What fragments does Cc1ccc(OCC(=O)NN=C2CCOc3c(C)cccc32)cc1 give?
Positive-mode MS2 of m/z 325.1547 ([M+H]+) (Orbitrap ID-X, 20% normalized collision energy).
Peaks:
peaks = {160.0758: 12, 175.0869: 5, 177.1025: 4, 189.1024: 36, 217.0974: 27, 218.1052: 7, 307.1446: 6, 325.1549: 100}
